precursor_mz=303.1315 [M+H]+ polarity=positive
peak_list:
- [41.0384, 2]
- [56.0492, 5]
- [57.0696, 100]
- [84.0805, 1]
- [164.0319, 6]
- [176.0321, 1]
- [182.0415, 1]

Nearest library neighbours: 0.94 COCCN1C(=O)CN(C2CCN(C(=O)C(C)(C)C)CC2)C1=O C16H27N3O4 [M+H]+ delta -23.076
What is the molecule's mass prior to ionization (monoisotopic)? 302.1242
Which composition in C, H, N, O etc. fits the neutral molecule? C14H17F3N2O2
Precursor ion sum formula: C14H18F3N2O2+
Diagnostic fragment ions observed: 57.0696 = butyl cation
Which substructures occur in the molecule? amide; pyridine; trifluoromethyl
Annotation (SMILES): CC(C)(C)C(=O)N1CC(Oc2ccnc(C(F)(F)F)c2)C1
Instrument: Orbitrap ID-X
Collision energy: NCE 60
